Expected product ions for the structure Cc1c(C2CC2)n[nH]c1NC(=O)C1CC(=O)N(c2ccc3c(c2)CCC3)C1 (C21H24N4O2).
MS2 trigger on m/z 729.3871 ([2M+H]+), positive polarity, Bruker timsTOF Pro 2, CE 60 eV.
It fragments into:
146.0941 (2), 146.0972 (18), 174.1017 (3), 192.1126 (16), 220.1084 (100), 221.1324 (2), 228.1027 (3), 365.1973 (7)
